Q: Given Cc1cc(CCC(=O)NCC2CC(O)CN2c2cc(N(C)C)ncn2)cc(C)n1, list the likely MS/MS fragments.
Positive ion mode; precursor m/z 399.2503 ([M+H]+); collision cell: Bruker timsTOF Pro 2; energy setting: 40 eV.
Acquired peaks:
medium at m/z 381.240 [C21H29N6O+], 238.166 [C11H20N5O+], 181.109 [C8H13N4O+], 162.092 [C10H12NO+], 139.098 [C6H11N4+], 134.097 [C9H12N+].
tall at m/z 399.251 [C21H31N6O2+], 221.140 [C11H17N4O+], 203.130 [C11H15N4+].
Collision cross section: 196.5
